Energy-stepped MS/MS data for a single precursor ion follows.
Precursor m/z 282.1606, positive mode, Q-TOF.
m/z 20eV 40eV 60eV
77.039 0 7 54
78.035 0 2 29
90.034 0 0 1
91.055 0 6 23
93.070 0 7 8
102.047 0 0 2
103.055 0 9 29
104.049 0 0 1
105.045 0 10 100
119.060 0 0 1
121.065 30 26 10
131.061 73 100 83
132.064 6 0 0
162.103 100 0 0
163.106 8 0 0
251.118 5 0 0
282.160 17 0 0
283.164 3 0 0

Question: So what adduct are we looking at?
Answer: [M+H]+
Question: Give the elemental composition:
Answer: C17H19N3O
Question: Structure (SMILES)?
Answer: CC(c1cccc(O)c1)N(C)Cc1cn2ccccc2n1
